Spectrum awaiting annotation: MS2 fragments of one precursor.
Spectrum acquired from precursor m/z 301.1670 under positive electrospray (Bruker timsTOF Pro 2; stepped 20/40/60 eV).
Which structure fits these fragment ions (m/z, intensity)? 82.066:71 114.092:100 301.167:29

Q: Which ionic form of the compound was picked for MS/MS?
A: [M+H]+
Q: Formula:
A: C16H20N4O2
Q: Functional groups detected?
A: amide; methoxy; tertiary amine; benzene ring; pyrrolidine; pyrazole
Q: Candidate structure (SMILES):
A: COC1CC(C(=O)Nc2cnn(-c3ccccc3)c2)N(C)C1
Q: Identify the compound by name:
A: (2S,4S)-4-methoxy-1-methyl-N-(1-phenyl-1H-pyrazol-4-yl)pyrrolidine-2-carboxamide
